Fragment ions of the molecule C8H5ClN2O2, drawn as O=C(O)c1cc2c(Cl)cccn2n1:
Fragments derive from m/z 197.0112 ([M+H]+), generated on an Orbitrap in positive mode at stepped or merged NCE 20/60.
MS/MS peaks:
86.0032 174
90.0335 41
96.9837 24
106.9999 59
116.0367 261
123.9946 299
137.0016 23
142.0053 30
169.0164 75
179.0008 63
197.0112 999
